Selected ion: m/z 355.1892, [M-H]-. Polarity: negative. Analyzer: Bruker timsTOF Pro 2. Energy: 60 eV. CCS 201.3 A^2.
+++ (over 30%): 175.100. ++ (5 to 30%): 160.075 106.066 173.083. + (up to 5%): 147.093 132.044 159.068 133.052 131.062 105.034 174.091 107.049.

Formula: C18H24N6O2
Smiles: CC(C)c1nnc2ccc(NC(=O)CCCc3nc(CCC)no3)cn12
